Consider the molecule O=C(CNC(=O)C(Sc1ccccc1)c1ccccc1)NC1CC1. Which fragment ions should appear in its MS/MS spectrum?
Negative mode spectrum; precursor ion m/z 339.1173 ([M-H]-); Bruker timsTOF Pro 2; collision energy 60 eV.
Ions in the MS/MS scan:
77.0391 : 0.05 = C6H5-; 109.0093 : 0.12; 109.0141 : 0.11 = C6H5S-; 117.0333 : 0.02 = C8H5O-; 121.0125 : 0.27 = C7H5S-; 122.0194 : 1.00 = C7H6S-; 139.0481 : 0.03 = C7H9NS-; 139.0528 : 0.03 = C6H7N2O2-; 149.0074 : 0.04 = C8H5OS-; 165.0705 : 0.07; 165.0730 : 0.04; 198.0484 : 0.09; 198.0511 : 0.03 = C13H10S-; 199.0566 : 0.11; 199.0632 : 0.05 = C12H9NO2-; 200.0667 : 0.04 = C13H12S-
CCS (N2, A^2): 184.7
